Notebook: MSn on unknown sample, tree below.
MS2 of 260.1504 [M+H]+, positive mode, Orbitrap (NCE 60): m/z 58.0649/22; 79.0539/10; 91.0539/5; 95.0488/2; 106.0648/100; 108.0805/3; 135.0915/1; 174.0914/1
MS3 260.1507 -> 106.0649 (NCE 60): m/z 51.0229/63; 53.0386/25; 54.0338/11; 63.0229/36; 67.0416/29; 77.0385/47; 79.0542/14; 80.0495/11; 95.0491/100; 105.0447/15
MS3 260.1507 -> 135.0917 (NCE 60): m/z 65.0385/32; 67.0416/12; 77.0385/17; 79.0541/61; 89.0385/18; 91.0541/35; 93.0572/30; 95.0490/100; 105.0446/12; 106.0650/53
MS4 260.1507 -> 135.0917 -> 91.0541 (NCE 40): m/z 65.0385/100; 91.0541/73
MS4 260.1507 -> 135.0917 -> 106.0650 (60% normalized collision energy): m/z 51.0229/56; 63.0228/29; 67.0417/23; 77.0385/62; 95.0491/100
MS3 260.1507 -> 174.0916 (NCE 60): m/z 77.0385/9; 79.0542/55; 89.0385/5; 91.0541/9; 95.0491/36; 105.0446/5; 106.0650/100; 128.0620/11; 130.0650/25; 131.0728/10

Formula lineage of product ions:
C13H18N5O+ -(C6H10N4O)-> C7H8N+
C13H18N5O+ -(C5H7N3O)-> C8H11N2+ -(CH4N2)-> C7H7+
C13H18N5O+ -(C5H7N3O)-> C8H11N2+ -(CH3N)-> C7H8N+
C13H18N5O+ -(C2H6N4)-> C11H12NO+
{"formula": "C13H17N5O", "smiles": "CC(CN)C(=O)Nc1cccc(Cn2cncn2)c1"}
